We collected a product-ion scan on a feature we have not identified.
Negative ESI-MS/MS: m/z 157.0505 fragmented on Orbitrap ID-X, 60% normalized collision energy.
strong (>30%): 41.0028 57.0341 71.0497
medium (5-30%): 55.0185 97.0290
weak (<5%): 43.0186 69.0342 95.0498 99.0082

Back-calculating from [M-H]-, 157.0505 + 1.0073 yields a neutral mass of 158.0578 Da.
Result: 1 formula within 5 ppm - C7H10O4, -0.8 ppm, RDBE 3.
Interpretation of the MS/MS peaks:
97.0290 C5H5O2-, loss of acetic acid (C2H4O2)
71.0497 C4H7O-, loss of C3H2O3
69.0342 C4H5O-, loss of C3H4O3
57.0341 C3H5O-, loss of C4H4O3
55.0185 C3H3O-, loss of C4H6O3
41.0028 C2HO-, loss of C5H8O3
Assigned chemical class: Medium-chain keto acids and derivatives
Structure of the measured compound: 4,6-DIOXOHEPTANOIC ACID, C7H10O4, CC(=O)CC(=O)CCC(=O)O.
